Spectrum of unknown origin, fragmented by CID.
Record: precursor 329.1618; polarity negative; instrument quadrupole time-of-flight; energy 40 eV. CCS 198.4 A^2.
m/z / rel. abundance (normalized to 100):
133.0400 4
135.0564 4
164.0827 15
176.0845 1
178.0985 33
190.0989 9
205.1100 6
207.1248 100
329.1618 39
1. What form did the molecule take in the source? [M-H]-
2. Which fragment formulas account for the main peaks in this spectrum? 207.1248 C10H15N4O-, 205.1100 C10H13N4O-, 190.0989 C10H12N3O-, 178.0985 C9H12N3O-, 164.0827 C8H10N3O-
3. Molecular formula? C17H22N4O3
4. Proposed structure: C1C(c2cc(O)nc(N(C)C)n2)CCN1C(=O)c1c(C)coc1C
